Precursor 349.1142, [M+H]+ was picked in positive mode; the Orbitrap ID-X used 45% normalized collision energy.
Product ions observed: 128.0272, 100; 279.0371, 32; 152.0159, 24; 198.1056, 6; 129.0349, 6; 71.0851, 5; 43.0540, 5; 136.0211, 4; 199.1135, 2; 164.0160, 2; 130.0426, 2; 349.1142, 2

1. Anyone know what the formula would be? C16H20N4OS2
2. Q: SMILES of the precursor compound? c12ccccc1sc(=O)n2Cc1nnc(SCCC(C)C)n1C
